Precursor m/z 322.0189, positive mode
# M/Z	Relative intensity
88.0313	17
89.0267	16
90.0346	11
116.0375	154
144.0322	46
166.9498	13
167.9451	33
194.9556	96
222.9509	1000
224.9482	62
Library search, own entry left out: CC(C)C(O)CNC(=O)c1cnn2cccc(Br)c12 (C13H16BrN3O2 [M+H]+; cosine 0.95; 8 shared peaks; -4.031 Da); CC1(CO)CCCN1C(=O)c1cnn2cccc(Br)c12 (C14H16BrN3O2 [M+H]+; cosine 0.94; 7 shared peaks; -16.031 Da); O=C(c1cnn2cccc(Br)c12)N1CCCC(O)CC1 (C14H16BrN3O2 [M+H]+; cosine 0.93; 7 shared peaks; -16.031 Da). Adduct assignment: [M+H]+. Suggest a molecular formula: C13H12BrN3O2. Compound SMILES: O=C(NC1C2COCC21)c1cnn2cccc(Br)c12. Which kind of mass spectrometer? Bruker timsTOF Pro 2. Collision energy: 20/40/60 eV combined. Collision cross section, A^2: 230.8.
